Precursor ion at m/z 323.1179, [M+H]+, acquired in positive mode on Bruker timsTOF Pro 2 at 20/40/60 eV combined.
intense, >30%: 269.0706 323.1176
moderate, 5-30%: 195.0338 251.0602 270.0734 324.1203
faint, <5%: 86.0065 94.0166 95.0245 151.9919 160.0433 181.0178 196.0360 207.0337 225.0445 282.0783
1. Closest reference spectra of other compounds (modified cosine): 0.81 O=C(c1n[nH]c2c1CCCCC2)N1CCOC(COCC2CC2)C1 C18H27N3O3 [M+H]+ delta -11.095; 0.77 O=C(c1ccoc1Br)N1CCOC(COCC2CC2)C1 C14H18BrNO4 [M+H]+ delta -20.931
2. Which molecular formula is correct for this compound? C14H18N4O3S
3. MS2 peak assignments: 269.0706 C10H13N4O3S+, 251.0602 C10H11N4O2S+, 195.0338 C7H7N4OS+
4. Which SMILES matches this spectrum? c1cc(-c2nnc(N3CCOC(COCC4CC4)C3)s2)no1
